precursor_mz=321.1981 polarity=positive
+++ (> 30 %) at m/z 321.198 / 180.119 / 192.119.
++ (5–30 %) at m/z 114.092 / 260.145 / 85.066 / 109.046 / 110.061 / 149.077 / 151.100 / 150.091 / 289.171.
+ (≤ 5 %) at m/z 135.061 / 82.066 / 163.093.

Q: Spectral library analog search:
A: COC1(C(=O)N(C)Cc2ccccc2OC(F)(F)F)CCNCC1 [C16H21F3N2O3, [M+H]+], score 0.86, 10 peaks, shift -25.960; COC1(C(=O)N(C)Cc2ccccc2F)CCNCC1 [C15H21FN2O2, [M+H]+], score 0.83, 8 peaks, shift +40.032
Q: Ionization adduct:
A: [M+H]+
Q: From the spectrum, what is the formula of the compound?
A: C18H25FN2O2
Q: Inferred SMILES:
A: c1cc(F)ccc1CC1CCN(C(=O)C2(OC)CCNCC2)C1
Q: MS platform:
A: Bruker timsTOF Pro 2
Q: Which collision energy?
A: stepped 20/40/60 eV
Q: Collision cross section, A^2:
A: 177.0
